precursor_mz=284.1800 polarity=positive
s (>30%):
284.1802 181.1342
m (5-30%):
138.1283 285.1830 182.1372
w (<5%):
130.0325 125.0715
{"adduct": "[M+H]+", "formula": "C14H25N3OS", "smiles": "C=C(C)CN1CCC(NC(=O)N2CCSCC2)CC1", "instrument": "Bruker timsTOF Pro 2", "collision_energy": "20 eV", "ccs": "169.1"}
